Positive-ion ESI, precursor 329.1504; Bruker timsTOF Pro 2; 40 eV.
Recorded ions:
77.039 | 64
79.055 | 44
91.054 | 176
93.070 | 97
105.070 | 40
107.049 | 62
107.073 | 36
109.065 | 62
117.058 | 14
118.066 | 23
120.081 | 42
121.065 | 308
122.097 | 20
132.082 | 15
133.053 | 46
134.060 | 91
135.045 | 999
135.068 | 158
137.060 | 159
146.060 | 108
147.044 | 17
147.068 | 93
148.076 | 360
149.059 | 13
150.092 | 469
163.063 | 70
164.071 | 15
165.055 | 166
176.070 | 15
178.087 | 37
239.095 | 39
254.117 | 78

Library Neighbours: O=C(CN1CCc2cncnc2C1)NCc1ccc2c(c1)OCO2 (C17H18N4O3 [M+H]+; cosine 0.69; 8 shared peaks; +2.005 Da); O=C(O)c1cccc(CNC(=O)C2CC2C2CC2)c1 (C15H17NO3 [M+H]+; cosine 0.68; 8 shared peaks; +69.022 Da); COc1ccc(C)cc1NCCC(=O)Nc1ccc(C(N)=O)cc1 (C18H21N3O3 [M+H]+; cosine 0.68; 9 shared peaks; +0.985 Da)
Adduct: [M+H]+
Formula: C18H20N2O4
Groups: amide; methoxy; benzene ring
Smiles: COc1ccc(C)cc1NC(=O)COc1cc(C)ccc1C(N)=O
